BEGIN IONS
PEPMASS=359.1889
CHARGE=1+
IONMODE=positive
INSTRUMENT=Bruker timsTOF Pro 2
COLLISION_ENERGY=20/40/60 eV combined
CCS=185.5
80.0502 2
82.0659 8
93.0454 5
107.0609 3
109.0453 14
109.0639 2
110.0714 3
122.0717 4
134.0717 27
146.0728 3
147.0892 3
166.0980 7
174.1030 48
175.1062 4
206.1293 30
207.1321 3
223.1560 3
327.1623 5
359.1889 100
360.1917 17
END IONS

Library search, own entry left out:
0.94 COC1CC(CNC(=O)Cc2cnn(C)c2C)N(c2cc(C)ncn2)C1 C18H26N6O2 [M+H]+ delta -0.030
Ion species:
[M+H]+
So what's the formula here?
C19H23FN4O2
Precursor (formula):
C19H24FN4O2+
Structure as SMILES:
COC1CC(CNC(=O)Cc2ccccc2F)N(c2cc(C)ncn2)C1
Compound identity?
2-(2-fluorophenyl)-N-{[(2S,4S)-4-methoxy-1-(6-methylpyrimidin-4-yl)pyrrolidin-2-yl]methyl}acetamide
